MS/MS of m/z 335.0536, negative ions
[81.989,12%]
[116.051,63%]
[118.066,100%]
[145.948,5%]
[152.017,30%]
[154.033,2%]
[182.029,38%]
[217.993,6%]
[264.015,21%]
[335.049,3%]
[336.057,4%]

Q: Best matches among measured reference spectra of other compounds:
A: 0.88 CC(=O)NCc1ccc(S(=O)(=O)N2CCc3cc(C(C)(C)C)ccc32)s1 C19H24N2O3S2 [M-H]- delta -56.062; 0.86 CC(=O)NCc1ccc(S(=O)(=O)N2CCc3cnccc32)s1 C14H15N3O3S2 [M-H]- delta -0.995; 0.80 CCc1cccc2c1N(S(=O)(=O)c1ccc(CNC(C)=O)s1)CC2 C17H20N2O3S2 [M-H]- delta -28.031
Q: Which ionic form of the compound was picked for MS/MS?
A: [M-H]-
Q: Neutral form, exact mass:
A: 336.0602
Q: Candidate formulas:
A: C15H16N2O3S2 (+1.9 ppm), C10H9ClN10O2 (+3.1 ppm), C14H19Cl2FN2S (-6.3 ppm), C11H18ClN4O2PS (+9.6 ppm); 113 CHNOPSFCl formulas within 10 ppm
Q: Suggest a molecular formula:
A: C15H16N2O3S2
Q: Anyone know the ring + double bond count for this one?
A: 9
Q: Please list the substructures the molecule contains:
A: amide, aniline nitrogen, sulfonamide, benzene ring, thiophene
Q: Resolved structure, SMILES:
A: S(=O)(=O)(c1ccc(CNC(C)=O)s1)N1CCc2ccccc21
Q: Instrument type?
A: Bruker timsTOF Pro 2
Q: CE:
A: 20/40/60 eV combined
Q: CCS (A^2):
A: 171.6
